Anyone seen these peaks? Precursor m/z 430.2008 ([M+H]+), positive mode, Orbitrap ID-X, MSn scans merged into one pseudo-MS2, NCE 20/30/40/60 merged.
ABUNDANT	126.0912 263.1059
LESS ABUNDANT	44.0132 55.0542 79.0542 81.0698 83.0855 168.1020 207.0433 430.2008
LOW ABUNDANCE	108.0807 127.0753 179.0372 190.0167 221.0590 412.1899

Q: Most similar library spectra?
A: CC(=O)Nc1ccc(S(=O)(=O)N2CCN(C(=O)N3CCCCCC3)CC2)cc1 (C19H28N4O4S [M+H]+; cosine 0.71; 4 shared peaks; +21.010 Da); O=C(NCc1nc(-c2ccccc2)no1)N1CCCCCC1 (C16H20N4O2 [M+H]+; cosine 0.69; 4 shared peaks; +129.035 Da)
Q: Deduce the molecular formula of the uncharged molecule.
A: C22H28ClN5O2
Q: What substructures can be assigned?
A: amide, pyridine, pyrazole, aryl chloride
Q: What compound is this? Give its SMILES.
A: C1CC(NC(C)=O)CC(C(=O)Nc2cc(-c3cnn4c3CC(C)(C)C4)c(Cl)cn2)C1
